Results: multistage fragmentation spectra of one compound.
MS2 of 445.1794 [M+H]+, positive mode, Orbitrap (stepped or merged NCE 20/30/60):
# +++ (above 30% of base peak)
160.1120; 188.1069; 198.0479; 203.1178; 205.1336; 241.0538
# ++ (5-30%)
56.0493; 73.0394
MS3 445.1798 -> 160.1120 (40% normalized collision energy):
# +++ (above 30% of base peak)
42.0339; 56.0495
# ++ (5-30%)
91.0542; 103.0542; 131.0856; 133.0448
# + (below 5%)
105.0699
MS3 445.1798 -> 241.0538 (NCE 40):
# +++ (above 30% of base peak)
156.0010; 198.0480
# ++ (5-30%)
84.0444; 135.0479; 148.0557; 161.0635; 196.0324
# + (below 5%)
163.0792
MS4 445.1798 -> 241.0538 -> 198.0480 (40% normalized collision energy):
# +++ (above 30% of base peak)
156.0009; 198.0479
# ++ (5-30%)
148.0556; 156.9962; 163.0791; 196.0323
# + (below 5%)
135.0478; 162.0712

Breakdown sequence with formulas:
C23H27ClFN4O2+ -(C12H13ClFN3O2)-> C11H14N+
C23H27ClFN4O2+ -(C12H16N2O)-> C11H11ClFN2O+ -(CHNO)-> C10H10ClFN+
FORMULA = C23H26ClFN4O2
SMILES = NC(=O)C1(c2ccccc2)CCN(C(=O)NC2CCN(c3ccc(Cl)c(F)c3)C2)CC1
